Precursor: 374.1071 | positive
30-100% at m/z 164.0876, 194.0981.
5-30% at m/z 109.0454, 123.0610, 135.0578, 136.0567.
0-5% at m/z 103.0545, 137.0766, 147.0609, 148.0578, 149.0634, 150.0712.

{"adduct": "[M+H]+", "neutral_mass": "373.0993", "formula": "C19H17ClFN3O2", "fragments": "194.0981 C11H13FNO+, 164.0876 C10H11FN+, 149.0634 C9H8FN+, 136.0567 C8H7FN+, 123.0610 C8H8F+, 109.0454 C7H6F+, 103.0545 C8H7+", "diagnostic_ions": "109.0454 = fluorobenzyl", "smiles": "Fc1cccc(C2CN(Cc3nc(-c4cccc(Cl)c4)no3)CCO2)c1", "name": "4-{[3-(3-chlorophenyl)-1,2,4-oxadiazol-5-yl]methyl}-2-(3-fluorophenyl)morpholine", "instrument": "Bruker timsTOF Pro 2", "collision_energy": "40 eV", "ccs": "194.5"}
